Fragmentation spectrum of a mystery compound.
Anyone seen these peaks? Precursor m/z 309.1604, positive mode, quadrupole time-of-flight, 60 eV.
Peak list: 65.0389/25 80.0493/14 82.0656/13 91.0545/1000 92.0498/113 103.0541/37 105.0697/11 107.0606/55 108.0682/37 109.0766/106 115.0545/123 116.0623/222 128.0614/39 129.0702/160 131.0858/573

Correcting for [M+H]+, the parent compound comes out at 309.1604 - 1.0073 = 308.1531 Da.
Of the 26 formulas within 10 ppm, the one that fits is C19H20N2O2 (+2.1 ppm, RDBE 11).
Taking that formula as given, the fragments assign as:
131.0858 C10H11+, loss of C9H10N2O2
129.0702 C10H9+, loss of C9H12N2O2
116.0623 C9H8+, loss of C10H13N2O2
115.0545 C9H7+, loss of C10H14N2O2
91.0545 C7H7+, loss of C12H14N2O2; benzyl/tropylium
Fragment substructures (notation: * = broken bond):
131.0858 *C1CCCc2ccccc21
129.0702 *C1CCCc2ccccc21
116.0623 *CCCc1ccccc1*
115.0545 *CCCc1ccccc1*
Structure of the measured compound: N-(4-acetamidophenyl)-1,2,3,4-tetrahydronaphthalene-1-carboxamide, C19H20N2O2, CC(=O)Nc1ccc(NC(=O)C2CCCc3ccccc32)cc1.
